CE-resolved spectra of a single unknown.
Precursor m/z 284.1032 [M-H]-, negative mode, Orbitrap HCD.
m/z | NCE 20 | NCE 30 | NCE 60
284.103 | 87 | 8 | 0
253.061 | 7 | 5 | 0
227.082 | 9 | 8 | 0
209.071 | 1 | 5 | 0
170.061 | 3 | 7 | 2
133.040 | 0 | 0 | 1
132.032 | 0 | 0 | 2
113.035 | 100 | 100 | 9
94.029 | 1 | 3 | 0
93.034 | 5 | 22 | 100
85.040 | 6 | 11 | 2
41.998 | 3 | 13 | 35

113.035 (C4H5N2O2-) dominates at low energy and 93.034 (C6H5O-) at high energy.
Q: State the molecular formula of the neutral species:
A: C15H15N3O3
Q: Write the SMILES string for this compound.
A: CNC(=O)CNC(=O)c1ccnc(Oc2ccccc2)c1
